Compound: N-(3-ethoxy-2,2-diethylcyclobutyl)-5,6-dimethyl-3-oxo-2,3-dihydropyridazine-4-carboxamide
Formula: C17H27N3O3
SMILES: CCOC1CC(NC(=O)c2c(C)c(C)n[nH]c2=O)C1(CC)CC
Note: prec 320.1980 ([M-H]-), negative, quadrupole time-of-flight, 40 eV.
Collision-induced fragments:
123.0559 Th / 1.000 C6H7N2O-,
192.0778 Th / 0.451 C9H10N3O2-,
320.1990 Th / 0.066 C17H26N3O3-,
95.0615 Th / 0.064 C5H7N2-,
149.0351 Th / 0.054 C7H5N2O2-,
176.0450 Th / 0.051 C8H6N3O2-
